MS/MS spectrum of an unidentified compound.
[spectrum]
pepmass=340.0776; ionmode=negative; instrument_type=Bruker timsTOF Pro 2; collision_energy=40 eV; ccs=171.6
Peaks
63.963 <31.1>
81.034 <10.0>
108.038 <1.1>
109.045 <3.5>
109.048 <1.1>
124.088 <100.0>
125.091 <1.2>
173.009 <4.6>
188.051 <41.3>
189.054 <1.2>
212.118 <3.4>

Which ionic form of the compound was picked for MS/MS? [M-H]-. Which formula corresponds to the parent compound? C14H16FN3O4S. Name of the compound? 3-fluoro-4-methyl-5-[(1-propyl-1H-pyrazol-4-yl)sulfamoyl]benzoic acid. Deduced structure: CCCn1cc(NS(=O)(=O)c2cc(C(=O)O)cc(F)c2C)cn1.
